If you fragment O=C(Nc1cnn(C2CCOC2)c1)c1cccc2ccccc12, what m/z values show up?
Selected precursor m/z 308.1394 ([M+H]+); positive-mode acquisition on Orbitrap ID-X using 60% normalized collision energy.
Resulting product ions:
[
238.0973[2] "C14H12N3O+"
155.0604[15]
155.0486[100] "C11H7O+"
145.0643[16]
129.0694[4] "C10H9+"
71.0487[18] "C4H7O+"
43.0540[9] "C3H7+"
41.0383[9] "C3H5+"
]
